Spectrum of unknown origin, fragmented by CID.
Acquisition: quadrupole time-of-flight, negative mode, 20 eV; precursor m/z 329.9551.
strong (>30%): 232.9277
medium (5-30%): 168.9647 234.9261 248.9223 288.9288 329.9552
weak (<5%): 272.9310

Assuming [M-H]-, what neutral mass results? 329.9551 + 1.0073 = 330.9624 Da.
Allowing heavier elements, C10H10BrN3O3S fits at -0.7 ppm (RDBE 7).
Sub-formulas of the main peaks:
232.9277 C7H6BrO2S-, loss of C3H3N3O
168.9647 C7H6Br-, loss of C3H3N3O3S
Spectrum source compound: Cc1cc(Br)ccc1S(=O)(=O)Nc1nonc1C, C10H10BrN3O3S.
